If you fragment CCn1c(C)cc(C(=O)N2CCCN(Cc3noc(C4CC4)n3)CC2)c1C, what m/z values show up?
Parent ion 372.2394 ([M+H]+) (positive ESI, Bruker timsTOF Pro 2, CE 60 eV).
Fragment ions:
big peaks [over 30%]:
243.1250
mid-size peaks [5 to 30%]:
86.0597, 131.0601, 154.1230, 175.0994, 176.1165, 179.0953, 187.1011, 191.0926, 205.1083, 215.0975, 225.1147
